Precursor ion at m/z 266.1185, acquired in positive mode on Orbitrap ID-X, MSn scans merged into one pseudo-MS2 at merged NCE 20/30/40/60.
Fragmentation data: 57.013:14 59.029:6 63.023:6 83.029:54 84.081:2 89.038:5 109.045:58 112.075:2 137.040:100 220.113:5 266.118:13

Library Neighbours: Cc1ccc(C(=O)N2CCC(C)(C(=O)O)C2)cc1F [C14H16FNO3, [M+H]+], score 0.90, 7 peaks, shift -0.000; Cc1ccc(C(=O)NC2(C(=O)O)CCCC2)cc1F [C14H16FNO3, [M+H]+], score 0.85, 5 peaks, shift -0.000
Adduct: [M+H]+
Neutral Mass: 265.1114
Candidate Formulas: C11H21Cl2N3 (-0.1 ppm), C14H16FNO3 (-0.7 ppm), C10H15N7S (+1.0 ppm), C8H17FN5O2P (+3.1 ppm), C7H16FN7OS (-3.3 ppm); 9 CHNOPSFCl formulas within 5 ppm
Formula: C14H16FNO3
Precursor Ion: C14H17FNO3+
Fragments: 137.040 C8H6FO+; 109.045 C7H6F+; 63.023 C5H3+
Groups: carboxylic acid; amide; benzene ring; pyrrolidine; aryl fluoride
Name: 1-(2-fluoro-4-methylbenzoyl)-3-methylpyrrolidine-3-carboxylic acid
Smiles: O=C(O)C1(C)CCN(C(=O)c2ccc(C)cc2F)C1
